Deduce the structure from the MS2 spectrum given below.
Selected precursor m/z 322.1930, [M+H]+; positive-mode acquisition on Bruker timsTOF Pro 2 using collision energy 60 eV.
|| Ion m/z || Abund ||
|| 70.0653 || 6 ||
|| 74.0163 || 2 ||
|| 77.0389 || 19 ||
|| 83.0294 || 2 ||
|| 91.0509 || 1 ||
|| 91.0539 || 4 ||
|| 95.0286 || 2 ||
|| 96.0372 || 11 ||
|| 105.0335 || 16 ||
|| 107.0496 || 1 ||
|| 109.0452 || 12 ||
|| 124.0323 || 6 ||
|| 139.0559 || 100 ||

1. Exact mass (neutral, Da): 321.1853
2. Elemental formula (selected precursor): C17H25FN3O2+
3. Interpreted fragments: 139.0559 C8H8FO+; 109.0452 C7H6F+; 105.0335 C7H5O+; 96.0372 C6H5F+; 91.0539 C7H7+; 77.0389 C6H5+; 70.0653 C4H8N+
4. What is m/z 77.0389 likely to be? C6H5+
5. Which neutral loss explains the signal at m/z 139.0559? C9H17N3O
6. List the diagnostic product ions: 109.0452 = fluorobenzyl; 91.0539 = benzyl/tropylium; 77.0389 = phenyl; 70.0653 = pyrrolinium (proline/pyrrolidine immonium)
7. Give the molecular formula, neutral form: C17H24FN3O2
8. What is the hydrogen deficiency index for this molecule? 7
9. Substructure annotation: amide, methoxy, secondary amine, tertiary amine, benzene ring, piperazine, pyrrolidine
10. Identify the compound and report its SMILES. COc1ccc(CN2CCN(C(=O)C3CCCN3)CC2)cc1F
